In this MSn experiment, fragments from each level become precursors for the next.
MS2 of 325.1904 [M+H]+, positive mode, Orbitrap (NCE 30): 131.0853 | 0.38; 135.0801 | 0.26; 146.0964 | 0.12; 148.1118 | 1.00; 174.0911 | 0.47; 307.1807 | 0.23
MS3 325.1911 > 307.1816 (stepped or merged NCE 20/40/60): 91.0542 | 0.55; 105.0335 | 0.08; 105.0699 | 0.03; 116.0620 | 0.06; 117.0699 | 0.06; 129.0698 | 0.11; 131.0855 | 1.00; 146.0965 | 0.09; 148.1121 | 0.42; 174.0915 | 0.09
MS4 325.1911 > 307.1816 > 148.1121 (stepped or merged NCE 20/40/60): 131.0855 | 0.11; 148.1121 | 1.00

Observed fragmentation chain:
C20H25N2O2+ -(H2O)-> C20H23N2O+ -(C10H9NO)-> C10H14N+
Formula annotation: C20H24N2O2. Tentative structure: CC(O)c1ccc(CNC(=O)N2CCC(c3ccccc3)C2)cc1.
